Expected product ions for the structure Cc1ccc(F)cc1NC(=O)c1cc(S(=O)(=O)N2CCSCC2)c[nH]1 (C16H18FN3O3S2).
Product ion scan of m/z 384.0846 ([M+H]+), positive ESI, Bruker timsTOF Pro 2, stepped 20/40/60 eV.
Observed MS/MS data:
+++, over 30%	166.000,125.064,281.040,104.054
++, 5 to 30%	102.038,217.078,124.056,384.085,155.976,259.020,233.042,111.049
+, up to 5%	169.078,197.071,108.009,76.023,92.014,120.021,162.072,150.037
Collision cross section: 197.1
